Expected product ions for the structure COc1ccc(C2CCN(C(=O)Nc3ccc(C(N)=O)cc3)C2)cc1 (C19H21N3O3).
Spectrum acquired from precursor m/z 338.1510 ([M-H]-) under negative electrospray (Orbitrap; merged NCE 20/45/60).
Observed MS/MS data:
>30%: 338.1512 [C19H20N3O3-] 135.0558 [C7H7N2O-] | 5-30%: 41.9981 [CNO-] 119.0497 [C8H7O-] 161.0351 [C8H5N2O2-] 92.0500 [C6H6N-] | <5%: 188.0710 [C11H10NO2-] 118.0294 [C7H4NO-]
